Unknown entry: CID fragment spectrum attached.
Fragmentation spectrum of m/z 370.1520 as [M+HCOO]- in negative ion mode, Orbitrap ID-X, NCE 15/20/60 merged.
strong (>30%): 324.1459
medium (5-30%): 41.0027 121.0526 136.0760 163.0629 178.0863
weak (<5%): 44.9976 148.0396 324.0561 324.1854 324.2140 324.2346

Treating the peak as [M+HCOO]- leaves a neutral of 370.1520 - 44.9982 = 325.1538 Da.
Of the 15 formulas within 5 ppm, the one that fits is C17H19N5O2 (-0.2 ppm, RDBE 11).
Major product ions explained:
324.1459 C17H18N5O2-, loss of formic acid from the adduct (CH2O2)
41.0027 C2HO-, loss of C16H19N5O3
Verdict: 3-({IMIDAZO[1,2-A]PYRAZIN-3-YL}AMINO)-N-(4-METHOXY-2-METHYLPHENYL)PROPANAMIDE, formula C17H19N5O2, SMILES O(C)c1ccc(NC(=O)CCNc2cnc3cnccn23)c(C)c1.
